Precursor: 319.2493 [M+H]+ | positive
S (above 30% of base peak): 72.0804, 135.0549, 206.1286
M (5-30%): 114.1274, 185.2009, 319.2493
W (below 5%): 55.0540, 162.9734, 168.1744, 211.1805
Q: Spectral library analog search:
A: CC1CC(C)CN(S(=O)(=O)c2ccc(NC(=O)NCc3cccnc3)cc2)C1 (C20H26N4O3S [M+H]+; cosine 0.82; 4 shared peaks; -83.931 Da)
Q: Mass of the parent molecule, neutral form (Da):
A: 318.2420
Q: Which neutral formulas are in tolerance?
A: C18H30N4O (+0.2 ppm), C18H38S2 (+1.7 ppm), C17H34O5 (+4.4 ppm); 4 CHNOPSFCl formulas within 5 ppm
Q: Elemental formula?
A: C18H30N4O
Q: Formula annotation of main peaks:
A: 206.1286 C11H16N3O+; 185.2009 C11H25N2+; 135.0549 C7H7N2O+; 114.1274 C7H16N+; 72.0804 C4H10N+; 55.0540 C4H7+
Q: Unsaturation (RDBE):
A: 6
Q: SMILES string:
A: CC1CC(C)CN(C(C)(C)CNC(=O)NCc2cccnc2)C1
Q: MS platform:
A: Orbitrap ID-X
Q: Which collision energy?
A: 30% (normalized)
